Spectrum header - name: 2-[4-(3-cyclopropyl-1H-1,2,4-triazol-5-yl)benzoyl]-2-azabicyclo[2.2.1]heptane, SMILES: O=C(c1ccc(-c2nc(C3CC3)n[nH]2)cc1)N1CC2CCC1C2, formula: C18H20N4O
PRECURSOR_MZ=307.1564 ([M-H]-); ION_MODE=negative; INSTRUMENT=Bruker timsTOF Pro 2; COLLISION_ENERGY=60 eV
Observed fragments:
  102.035=4%
  115.030=18%
  142.041=7%
  155.074=2%
  183.080=100%
  209.084=2%
  239.094=5%
  277.109=10%
  307.157=5%
CCS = 200.8
